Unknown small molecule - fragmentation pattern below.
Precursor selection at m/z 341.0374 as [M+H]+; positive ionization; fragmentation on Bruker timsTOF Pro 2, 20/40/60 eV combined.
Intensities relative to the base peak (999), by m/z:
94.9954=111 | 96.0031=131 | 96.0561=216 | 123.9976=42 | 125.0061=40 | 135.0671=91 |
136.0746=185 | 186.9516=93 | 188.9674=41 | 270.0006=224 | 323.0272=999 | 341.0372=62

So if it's [M+H]+, the molecule itself is 341.0374 - 1.0073 = 340.0301 Da.
Mass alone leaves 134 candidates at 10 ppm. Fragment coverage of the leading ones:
C12H18ClO5PS 0.0 ppm, 100%
C12H12N4O4S2 +0.4 ppm, 100%
C11H12Cl2F2N4O2 -1.2 ppm, 100%
Tied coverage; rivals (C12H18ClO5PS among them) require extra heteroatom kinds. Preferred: C12H12N4O4S2, +0.4 ppm, RDBE 9.
Main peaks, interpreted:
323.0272 C12H11N4O3S2+, loss of water (H2O)
270.0006 C9H8N3O3S2+, loss of C3H5NO
96.0561 C4H6N3+, loss of C8H7NO4S2
96.0031 C5H4S+, loss of C7H9N4O4S
94.9954 C5H3S+, loss of C7H10N4O4S
Final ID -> Cc1sc(C(=O)O)cc1S(=O)(=O)Nc1ccn(CCC#N)n1 | C12H12N4O4S2
